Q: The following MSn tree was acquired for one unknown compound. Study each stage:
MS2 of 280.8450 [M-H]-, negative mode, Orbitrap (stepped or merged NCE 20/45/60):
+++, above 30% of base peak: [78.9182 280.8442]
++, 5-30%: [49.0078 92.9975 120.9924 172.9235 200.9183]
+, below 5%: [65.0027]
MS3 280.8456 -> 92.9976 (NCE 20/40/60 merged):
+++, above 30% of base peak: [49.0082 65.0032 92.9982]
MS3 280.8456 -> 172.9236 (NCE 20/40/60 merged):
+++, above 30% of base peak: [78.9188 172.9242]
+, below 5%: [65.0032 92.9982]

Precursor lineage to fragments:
C6H3Br2O3- -(CH2Br2O)-> C5HO2-
C6H3Br2O3- -(CHBrO)-> C5H2BrO2-
{"formula": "C6H4Br2O3", "smiles": "c1(O)cc(O)c(Br)c(O)c1Br", "name": "2,4-dibromobenzene-1,3,5-triol"}
